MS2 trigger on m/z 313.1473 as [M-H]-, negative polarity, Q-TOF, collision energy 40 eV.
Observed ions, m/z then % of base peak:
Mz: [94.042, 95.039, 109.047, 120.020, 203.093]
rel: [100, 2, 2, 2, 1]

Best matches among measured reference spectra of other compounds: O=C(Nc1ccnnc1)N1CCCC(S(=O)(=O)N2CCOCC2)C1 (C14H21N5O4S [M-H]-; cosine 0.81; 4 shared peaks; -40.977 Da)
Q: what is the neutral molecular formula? C17H19FN4O
Compound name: 2-[(4-fluorophenyl)methyl]-2-methyl-N-(pyridazin-4-yl)pyrrolidine-1-carboxamide
Output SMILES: c1cc(CC2(C)CCCN2C(=O)Nc2ccnnc2)ccc1F
